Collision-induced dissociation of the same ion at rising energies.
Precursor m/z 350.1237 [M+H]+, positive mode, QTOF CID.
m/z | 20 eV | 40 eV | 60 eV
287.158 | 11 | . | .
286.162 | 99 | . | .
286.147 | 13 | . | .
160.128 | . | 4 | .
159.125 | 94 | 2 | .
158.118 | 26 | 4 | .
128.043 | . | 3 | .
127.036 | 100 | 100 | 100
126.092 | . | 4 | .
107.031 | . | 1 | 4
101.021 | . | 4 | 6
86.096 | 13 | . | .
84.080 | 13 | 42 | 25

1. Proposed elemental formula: C15H21F2NO4S
2. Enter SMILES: COCC1CN(S(=O)(=O)Cc2c(F)cccc2F)CC(C)(C)O1
